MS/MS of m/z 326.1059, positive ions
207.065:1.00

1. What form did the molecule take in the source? [M+H]+
2. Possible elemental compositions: C15H19NO5S (+0.7 ppm), C12H20FNO6S (-2.8 ppm), C7H19Cl2F2N7O (-3.1 ppm); 28 CHNOPSFCl formulas within 5 ppm
3. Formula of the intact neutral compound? C15H19NO5S
4. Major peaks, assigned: 207.065 C11H11O4+
5. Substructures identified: carboxylic acid, amide, benzene ring
6. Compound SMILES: O=C(c1cc(C)c(OCC(=O)O)c(C)c1)N1CC[S+]([O-])CC1
7. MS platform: Orbitrap ID-X
8. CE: NCE 20%
